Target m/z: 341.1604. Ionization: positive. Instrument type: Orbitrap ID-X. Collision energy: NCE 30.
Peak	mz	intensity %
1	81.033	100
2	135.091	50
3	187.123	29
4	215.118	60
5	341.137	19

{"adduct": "[M+H]+", "candidate_formulas": "C16H22F2N4S (-0.6 ppm), C18H20N4O3 (-1.2 ppm), C17H24O7 (+2.7 ppm), C15H29FO3S2 (-3.2 ppm); 26 CHNOPSFCl formulas within 5 ppm", "formula": "C18H20N4O3", "rdbe": "11", "smiles": "Cc1cc(C(=O)N(Cc2cc(C3CC3)n(C)n2)Cc2ccco2)no1"}
